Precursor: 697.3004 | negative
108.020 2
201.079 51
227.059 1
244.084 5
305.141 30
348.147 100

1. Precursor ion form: [2M-H]-
2. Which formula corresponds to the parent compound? C19H19N5O2
3. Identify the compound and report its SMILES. NC(=O)Nc1cccc(C(=O)Nc2ccnn2CCc2ccccc2)c1
4. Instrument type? Bruker timsTOF Pro 2
5. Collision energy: 20/40/60 eV combined
6. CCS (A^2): 256.2
